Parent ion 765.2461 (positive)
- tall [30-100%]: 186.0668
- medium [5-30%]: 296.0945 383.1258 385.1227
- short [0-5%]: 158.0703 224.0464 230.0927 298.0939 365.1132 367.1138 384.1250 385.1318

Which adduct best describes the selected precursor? [2M+H]+. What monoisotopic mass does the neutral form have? 382.1197. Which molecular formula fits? C20H19ClN4O2. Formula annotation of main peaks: 230.0927 C12H12N3O2+; 186.0668 C10H8N3O+. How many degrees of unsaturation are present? 13. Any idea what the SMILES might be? Cn1cnc(-c2ccc(C(=O)N3CCOC(c4ccccc4Cl)C3)cc2)n1. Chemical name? 2-(2-chlorophenyl)-4-[4-(1-methyl-1H-1,2,4-triazol-3-yl)benzoyl]morpholine. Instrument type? Bruker timsTOF Pro 2. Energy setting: 60 eV. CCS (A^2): 280.5.
